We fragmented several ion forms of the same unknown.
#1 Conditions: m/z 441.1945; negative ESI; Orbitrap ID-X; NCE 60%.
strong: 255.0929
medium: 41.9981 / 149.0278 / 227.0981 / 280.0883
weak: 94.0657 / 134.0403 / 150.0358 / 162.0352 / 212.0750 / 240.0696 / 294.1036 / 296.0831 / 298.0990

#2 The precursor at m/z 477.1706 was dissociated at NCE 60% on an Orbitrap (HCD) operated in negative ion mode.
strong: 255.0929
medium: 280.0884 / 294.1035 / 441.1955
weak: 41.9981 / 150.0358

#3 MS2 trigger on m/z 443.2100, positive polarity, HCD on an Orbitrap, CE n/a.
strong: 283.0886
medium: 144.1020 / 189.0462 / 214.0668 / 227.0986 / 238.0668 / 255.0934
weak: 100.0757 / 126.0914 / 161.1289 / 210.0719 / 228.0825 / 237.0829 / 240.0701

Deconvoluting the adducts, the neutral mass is 442.2018 from 441.1945 as [M-H]-; 442.2012 from 477.1706 as [M+Cl]-; 442.2027 from 443.2100 as [M+H]+.
MolecularFormula: C23H27FN4O4. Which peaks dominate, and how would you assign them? from the [M+H]+ precursor, 283.0886 C16H12FN2O2+; 255.0934 C15H12FN2O+; 238.0668 C15H9FNO+; 227.0986 C14H12FN2+; 144.1020 C7H14NO2+. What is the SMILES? Cc1[nH]c(C=C2C(=O)Nc3ccc(F)cc32)c(C)c1C(=O)NCC(O)CN1CCOCC1.
